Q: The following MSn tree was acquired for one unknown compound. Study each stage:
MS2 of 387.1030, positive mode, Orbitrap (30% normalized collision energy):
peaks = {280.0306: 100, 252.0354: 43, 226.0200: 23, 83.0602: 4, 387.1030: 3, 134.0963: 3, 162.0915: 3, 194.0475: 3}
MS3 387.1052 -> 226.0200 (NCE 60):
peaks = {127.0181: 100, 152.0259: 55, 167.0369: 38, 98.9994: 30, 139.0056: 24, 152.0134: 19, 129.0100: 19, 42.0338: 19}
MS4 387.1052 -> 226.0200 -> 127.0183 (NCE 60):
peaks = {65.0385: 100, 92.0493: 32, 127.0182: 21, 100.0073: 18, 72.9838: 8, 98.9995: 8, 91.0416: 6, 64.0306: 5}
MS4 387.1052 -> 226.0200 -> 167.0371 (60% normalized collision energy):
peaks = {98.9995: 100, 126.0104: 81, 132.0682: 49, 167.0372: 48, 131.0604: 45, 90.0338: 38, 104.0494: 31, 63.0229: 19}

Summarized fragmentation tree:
C19H20ClN4OS+ -(C10H11NO)-> C9H9ClN3S+ -(CHNS)-> C8H8ClN2+
ADDUCT	[M+H]+
FORMULA	C19H19ClN4OS
SMILES	Cc1ccc(NC(=O)C(C)Sc2nnc(C)n2-c2cccc(Cl)c2)cc1
